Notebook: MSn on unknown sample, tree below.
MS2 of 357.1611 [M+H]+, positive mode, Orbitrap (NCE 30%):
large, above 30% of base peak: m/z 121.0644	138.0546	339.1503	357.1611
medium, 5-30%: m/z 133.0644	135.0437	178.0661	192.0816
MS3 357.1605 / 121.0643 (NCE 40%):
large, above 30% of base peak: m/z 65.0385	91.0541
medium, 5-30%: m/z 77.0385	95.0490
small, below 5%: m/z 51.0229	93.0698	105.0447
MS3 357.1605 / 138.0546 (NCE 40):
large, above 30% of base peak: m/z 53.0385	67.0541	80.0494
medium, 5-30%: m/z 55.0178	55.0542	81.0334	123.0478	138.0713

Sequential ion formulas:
C20H22FN2O3+, minus C12H13FN2O2 gives C8H9O+
C20H22FN2O3+, minus C13H14FNO gives C7H8NO2+
FORMULA: C20H21FN2O3
SMILES: Cc1ccc(OCC(=O)NCC2CC(=O)N(c3ccc(F)cc3)C2)cc1
